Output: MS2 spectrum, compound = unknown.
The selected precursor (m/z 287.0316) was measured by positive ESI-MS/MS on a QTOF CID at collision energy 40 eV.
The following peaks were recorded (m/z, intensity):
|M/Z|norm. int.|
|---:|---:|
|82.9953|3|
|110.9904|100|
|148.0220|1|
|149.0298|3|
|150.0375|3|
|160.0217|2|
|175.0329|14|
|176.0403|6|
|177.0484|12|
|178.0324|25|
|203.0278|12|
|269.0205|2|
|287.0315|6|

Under [M+H]+, neutral M equals 287.0316 - 1.0073 = 286.0243 Da.
Mass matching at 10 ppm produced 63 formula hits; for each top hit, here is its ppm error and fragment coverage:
C11H11FN2O2S2 -1.0 ppm, 99%
C8H9F3N2O4S +2.8 ppm, 100%
C14H10N2OS2 +3.0 ppm, 100%
C10H10N2O6S -5.7 ppm, 99%
Although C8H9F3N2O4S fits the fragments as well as C14H10N2OS2 does, the formula is C14H10N2OS2 (+3.0 ppm, RDBE 11).
Explained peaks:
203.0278 C10H7N2OS+, loss of C4H4S
177.0484 C9H9N2S+, loss of C5H2OS
176.0403 C9H8N2S+, loss of C5H3OS
175.0329 C9H7N2S+, loss of C5H4OS
110.9904 C5H3OS+, loss of C9H8N2S
So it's O=C(Nc1ccc(-c2nccs2)cc1)c1cccs1, which fits C14H10N2OS2.
